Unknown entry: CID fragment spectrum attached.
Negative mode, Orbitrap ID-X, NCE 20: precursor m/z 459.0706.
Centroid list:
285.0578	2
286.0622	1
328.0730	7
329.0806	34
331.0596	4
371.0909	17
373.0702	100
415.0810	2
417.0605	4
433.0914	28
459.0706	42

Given [M-H]-, one obtains M = 459.0706 + 1.0073 = 460.0779 Da.
A 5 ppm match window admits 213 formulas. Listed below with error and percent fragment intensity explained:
C15H21F4N4O2PS2 -0.2 ppm, 85%
C13H18FN10O2PS2 +0.3 ppm, 85%
C16H15F3N6O5S +0.4 ppm, 85%
C25H16O9 -3.4 ppm, 85%
Equal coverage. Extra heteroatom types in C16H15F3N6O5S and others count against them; C25H16O9 stands (-3.4 ppm, RDBE 18).
Major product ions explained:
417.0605 C23H13O8-, loss of ketene (C2H2O)
373.0702 C22H13O6-, loss of C3H2O3
371.0909 C23H15O5-, loss of C2O4
331.0596 C20H11O5-, loss of C5H4O4
329.0806 C21H13O4-, loss of C4H2O5
328.0730 C21H12O4-, loss of C4H3O5
Superclass/class: Organoheterocyclic compounds > Benzopyrans > 1-benzopyrans
Spectrum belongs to 5-Carboxyfluorescein diacetate (C25H16O9); structure given as CC(=O)Oc1ccc2c(c1)Oc1cc(OC(C)=O)ccc1C21OC(=O)c2cc(C(=O)O)ccc21.
